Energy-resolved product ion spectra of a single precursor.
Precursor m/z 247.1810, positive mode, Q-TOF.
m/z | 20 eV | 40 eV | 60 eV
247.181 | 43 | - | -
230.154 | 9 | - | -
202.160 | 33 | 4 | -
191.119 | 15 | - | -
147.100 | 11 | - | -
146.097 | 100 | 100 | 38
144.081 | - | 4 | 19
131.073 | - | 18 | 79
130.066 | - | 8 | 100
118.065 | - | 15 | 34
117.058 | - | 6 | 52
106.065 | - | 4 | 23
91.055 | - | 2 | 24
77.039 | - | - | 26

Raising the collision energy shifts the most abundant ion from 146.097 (C10H12N+) to 130.066 (C9H8N+).
Adduct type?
[M+H]+
Formula:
C15H22N2O
SMILES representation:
CC(C)CN1c2ccccc2C(C(N)=O)CC1C
